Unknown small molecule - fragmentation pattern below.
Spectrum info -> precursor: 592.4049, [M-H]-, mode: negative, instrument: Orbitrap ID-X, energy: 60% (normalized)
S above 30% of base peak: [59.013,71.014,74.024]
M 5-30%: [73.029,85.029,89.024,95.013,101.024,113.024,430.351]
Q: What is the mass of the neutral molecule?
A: 593.4139
Q: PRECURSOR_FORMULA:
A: C30H58NO10-
Q: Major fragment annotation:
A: 74.024 C2H4NO2-; 71.014 C3H3O2-; 59.013 C2H3O2-
Q: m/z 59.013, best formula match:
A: C2H3O2-
Q: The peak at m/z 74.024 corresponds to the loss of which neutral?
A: C28H54O8
Q: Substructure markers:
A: 113.024 = hexuronic-acid or hexose ring fragment; 74.024 = glycinate; 59.013 = acetate or sugar cross-ring ion
Q: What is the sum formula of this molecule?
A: C30H59NO10
Q: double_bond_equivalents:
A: 2
Q: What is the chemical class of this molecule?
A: Fatty Acyls / Fatty acyl glycosides
Q: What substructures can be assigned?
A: carboxylic acid, alcohol, secondary amine, glycoside, long alkyl chain
Q: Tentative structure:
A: CC(O)C(CCCCCCCCCCCCCCCCC(O)C(C)NCC(=O)O)OC1OC(CO)C(O)C(O)C1O
Q: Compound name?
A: 2-[[3,21-dihydroxy-20-[3,4,5-trihydroxy-6-(hydroxymethyl)oxan-2-yl]oxydocosan-2-yl]amino]acetic acid
